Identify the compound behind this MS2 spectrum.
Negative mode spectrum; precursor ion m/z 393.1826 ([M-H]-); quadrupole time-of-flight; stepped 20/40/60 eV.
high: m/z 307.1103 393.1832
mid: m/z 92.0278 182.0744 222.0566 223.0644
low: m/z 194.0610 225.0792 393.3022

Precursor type [M-H]-; M(neutral) = 393.1826 + 1.0073 = 394.1899 Da.
Q: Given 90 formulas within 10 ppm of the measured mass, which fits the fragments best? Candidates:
C16H26N8O2S -0.2 ppm, 88%
C23H26N2O4 +1.6 ppm, 93%
C13H24F2N8O4 +2.6 ppm, 90%
C17H27N6O3P +4.2 ppm, 90%
C23H26N2O4 (+1.6 ppm, RDBE 12) gives the best fit to the product ions.
The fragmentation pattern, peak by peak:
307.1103 C18H15N2O3-, loss of C5H10O
223.0644 C14H9NO2-, loss of C9H16NO2
222.0566 C14H8NO2-, loss of C9H17NO2
92.0278 C6H4O-, loss of C17H21N2O3
Parts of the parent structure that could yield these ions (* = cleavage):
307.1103 *Oc1ccc(C(=O)Nc2cccc(CN3CCCC3=O)c2)cc1
92.0278 *Oc1ccc(*)cc1
Note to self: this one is O=C(Nc1cccc(CN2CCCC2=O)c1)c1ccc(OCC2CCCO2)cc1, C23H26N2O4.
